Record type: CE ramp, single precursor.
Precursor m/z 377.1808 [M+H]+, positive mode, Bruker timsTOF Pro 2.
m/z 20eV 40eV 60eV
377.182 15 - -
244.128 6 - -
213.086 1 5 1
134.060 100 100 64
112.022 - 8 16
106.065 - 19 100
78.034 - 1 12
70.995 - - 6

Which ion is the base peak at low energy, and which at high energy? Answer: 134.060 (C8H8NO+) and 106.065 (C7H8N+), respectively.
{"fragments": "134.060 C8H8NO+, 112.022 C5H6NS+, 106.065 C7H8N+, 78.034 C5H4N+", "formula": "C19H25FN4OS", "smiles": "Cc1nc(CN2CC(F)CC2CN(C)C(=O)CCc2ccccn2)cs1"}
